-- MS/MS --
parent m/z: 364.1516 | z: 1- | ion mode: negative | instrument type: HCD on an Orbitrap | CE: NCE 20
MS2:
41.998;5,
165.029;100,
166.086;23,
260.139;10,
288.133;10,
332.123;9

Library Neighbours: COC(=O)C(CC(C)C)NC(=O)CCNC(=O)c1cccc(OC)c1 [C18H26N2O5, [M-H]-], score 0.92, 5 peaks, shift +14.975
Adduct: [M-H]-
Neutral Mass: 365.1587
Formula: C17H23N3O6
Diagnostic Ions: 41.998 = cyanate
Rdbe: 8
Smiles: COC(=O)C(CC(C)C)NC(=O)CCNC(=O)c1ccc([N+](=O)[O-])cc1
